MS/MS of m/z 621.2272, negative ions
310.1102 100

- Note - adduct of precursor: [2M-H]-
- Which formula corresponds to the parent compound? C15H18FNO5
- Which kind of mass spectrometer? Bruker timsTOF Pro 2
- CE: 20 eV
- CCS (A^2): 234.5
